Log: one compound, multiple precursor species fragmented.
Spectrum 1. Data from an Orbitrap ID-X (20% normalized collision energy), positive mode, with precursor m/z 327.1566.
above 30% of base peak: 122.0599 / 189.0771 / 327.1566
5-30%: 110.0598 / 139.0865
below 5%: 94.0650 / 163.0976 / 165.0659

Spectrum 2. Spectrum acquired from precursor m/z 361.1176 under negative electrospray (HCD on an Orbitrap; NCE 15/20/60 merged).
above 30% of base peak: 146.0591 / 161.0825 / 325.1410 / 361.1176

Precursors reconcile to 326.1493 from 327.1566 as [M+H]+, 326.1482 from 361.1176 as [M+Cl]-.
{"formula": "C16H18N6O2", "fragments": "from the [M+H]+ precursor, 189.0771 C9H9N4O+; 139.0865 C7H11N2O+; 122.0599 C7H8NO+; 110.0598 C6H8NO+", "smiles": "COc1ncccc1CNC(=O)Nc1cnc2c(c1)c(C)nn2C"}
